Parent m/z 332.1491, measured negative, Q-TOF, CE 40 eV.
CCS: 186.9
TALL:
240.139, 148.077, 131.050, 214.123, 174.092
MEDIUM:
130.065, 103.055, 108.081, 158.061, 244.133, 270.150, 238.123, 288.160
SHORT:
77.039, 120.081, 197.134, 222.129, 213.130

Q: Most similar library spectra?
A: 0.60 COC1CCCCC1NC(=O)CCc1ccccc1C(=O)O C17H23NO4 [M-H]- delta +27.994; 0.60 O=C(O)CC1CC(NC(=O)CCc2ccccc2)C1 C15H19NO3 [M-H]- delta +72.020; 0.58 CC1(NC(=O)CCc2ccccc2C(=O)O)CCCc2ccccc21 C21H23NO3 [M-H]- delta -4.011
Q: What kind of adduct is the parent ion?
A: [M-H]-
Q: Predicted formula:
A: C18H23NO5
Q: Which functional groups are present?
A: carboxylic acid; amide; alcohol; benzene ring
Q: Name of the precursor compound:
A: 2-(2-{[(1R,3R)-3-hydroxy-7-oxaspiro[3.5]nonan-1-yl]carbamoyl}ethyl)benzoic acid
Q: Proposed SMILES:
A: O=C(CCc1ccccc1C(=O)O)NC1CC(O)C12CCOCC2
